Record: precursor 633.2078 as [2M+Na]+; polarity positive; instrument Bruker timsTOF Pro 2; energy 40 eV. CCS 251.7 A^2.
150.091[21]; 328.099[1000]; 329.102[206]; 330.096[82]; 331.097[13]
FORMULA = C16H19NO3S
FRAGMENTS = 328.099 C16H19NNaO3S+
SMILES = Cc1cccc(S(=O)(=O)CCCn2ccc(C)cc2=O)c1
NAME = 4-methyl-1-[3-(3-methylbenzenesulfonyl)propyl]-1,2-dihydropyridin-2-one
